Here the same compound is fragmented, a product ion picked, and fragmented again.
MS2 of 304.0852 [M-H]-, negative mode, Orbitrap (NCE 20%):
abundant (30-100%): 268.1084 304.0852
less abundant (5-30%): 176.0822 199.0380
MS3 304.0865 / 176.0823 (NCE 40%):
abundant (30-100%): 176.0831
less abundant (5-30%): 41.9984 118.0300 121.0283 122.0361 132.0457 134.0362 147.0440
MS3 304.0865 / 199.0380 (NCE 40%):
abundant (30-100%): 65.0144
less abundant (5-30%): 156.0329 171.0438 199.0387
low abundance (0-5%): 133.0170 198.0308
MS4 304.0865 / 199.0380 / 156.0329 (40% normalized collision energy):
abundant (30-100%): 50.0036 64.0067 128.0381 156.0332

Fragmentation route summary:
C15H15ClN3O2-, minus C6H5ClO gives C9H10N3O-
C15H15ClN3O2-, minus C5H10Cl gives C10H5N3O2-, minus CHNO gives C9H4N2O-
What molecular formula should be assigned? C15H16ClN3O2. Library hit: 2-chloro-N-(5-cyclopentyl-1H-pyrazol-3-yl)-5-hydroxybenzamide. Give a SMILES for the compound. O=C(Nc1cc(C2CCCC2)[nH]n1)c1cc(O)ccc1Cl.
